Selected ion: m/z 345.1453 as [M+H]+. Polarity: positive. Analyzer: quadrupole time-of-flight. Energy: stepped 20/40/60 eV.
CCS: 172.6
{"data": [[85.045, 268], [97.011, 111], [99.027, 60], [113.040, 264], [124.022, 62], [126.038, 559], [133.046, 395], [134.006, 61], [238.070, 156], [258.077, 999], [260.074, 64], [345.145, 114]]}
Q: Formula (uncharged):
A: C16H22F2N2O2S
Q: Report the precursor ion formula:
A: C16H23F2N2O2S+
Q: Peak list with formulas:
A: 258.077 C12H14F2NOS+; 133.046 C6H7F2O+; 126.038 C6H8NS+
Q: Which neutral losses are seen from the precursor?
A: C4H9NO (morpholine) to 258.077
Q: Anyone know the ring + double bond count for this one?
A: 6
Q: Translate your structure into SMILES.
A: CC1(C(F)F)CC1C(=O)NCC(c1cccs1)N1CCOCC1
